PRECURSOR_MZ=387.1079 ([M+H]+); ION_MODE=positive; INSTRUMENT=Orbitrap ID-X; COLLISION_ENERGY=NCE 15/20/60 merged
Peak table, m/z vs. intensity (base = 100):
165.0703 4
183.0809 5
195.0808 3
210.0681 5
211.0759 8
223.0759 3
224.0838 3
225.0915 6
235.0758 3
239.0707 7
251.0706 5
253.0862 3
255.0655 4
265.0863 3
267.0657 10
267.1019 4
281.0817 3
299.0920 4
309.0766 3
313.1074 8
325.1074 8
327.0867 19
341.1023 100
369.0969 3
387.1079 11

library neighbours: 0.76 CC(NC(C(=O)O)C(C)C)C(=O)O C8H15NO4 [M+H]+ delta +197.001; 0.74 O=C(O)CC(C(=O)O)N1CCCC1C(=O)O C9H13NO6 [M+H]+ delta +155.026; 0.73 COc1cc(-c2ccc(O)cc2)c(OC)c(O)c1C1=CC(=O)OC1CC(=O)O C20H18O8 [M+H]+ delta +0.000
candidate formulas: C13H18N6O6S (-0.6 ppm), C20H18O8 (+1.2 ppm), C17H19FO9 (-1.8 ppm), C20H17F2N2O2P (+2.7 ppm), C15H20Cl2N6O2 (-4.8 ppm); 83 CHNOPSFCl formulas within 5 ppm
formula: C20H18O8
groups: lactone; ketone; phenol; methoxy; benzene ring
smiles: COc1c(C2=CC(=O)CC(OC)C(=O)O2)cc(O)c(-c2ccc(O)cc2)c1O
